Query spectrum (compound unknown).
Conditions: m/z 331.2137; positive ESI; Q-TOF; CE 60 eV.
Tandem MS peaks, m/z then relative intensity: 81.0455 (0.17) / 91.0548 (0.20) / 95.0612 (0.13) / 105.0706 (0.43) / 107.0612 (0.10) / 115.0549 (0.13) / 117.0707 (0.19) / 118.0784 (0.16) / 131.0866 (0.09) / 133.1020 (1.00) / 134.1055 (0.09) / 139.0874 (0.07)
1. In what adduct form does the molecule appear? [M+H]+
2. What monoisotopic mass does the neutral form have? 330.2056
3. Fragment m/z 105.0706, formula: C8H9+
4. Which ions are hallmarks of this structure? 91.0548 = benzyl/tropylium
5. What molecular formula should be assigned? C18H26N4O2
6. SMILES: C(NC(=O)NCc1cnn(CCOC)c1)c1c(C)cc(C)cc1C
